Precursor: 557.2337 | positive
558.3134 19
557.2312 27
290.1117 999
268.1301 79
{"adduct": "[2M+Na]+", "formula": "C12H17N3O4", "precursor_ion": "C24H34N6NaO8+", "instrument": "Bruker timsTOF Pro 2", "collision_energy": "20 eV", "ccs": "223.3"}
